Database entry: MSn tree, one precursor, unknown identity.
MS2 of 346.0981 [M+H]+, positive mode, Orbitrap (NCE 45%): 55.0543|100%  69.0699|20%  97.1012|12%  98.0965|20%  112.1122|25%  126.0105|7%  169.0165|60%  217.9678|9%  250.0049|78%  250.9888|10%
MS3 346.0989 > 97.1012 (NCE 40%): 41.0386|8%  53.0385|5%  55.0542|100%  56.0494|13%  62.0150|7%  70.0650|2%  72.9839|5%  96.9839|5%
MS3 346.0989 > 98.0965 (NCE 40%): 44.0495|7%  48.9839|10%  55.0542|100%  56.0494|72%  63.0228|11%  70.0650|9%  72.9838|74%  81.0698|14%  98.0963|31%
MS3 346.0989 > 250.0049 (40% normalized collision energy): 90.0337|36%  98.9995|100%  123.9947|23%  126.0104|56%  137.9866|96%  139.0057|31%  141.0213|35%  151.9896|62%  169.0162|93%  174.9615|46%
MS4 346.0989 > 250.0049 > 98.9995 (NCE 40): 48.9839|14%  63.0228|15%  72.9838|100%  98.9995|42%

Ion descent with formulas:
C14H21ClN3O3S+ -(C7H8ClN3O3S)-> C7H13+
C14H21ClN3O3S+ -(C8H9ClN2O3S)-> C6H12N+
C14H21ClN3O3S+ -(C7H12)-> C7H9ClN3O3S+
Molecular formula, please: C14H20ClN3O3S. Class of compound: Benzenoids > Benzene and substituted derivatives > Benzenesulfonamides. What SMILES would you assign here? CC1CCCC(C)N1NC(=O)c1ccc(Cl)c(S(N)(=O)=O)c1. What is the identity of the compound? clopamide.
